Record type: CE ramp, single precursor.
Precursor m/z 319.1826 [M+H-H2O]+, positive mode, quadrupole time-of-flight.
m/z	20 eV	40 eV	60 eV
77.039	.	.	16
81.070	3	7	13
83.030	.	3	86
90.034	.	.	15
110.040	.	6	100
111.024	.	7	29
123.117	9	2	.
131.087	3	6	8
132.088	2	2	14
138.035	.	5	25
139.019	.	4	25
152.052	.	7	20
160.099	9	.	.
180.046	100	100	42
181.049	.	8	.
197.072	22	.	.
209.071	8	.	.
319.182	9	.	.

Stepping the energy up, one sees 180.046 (C9H7FNO2+) lose its lead to 110.040 (C6H5FN+).
Question: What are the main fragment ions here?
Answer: 197.072 C9H10FN2O2+; 180.046 C9H7FNO2+; 152.052 C8H7FNO+; 138.035 C7H5FNO+; 110.040 C6H5FN+; 90.034 C6H4N+; 81.070 C6H9+
Question: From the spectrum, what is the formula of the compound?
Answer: C18H25FN2O3
Question: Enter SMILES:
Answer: CC(=O)Nc1ccc(F)c(C(=O)NCC(C)(O)C2CCCCC2)c1
